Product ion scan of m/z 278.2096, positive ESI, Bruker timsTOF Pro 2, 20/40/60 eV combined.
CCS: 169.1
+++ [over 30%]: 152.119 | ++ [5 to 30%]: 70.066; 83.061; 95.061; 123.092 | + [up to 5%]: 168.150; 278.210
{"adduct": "[M+H]+", "formula": "C13H23N7", "smiles": "c1nn(CC(C)NCc2nnnn2CCCC)cc1C"}
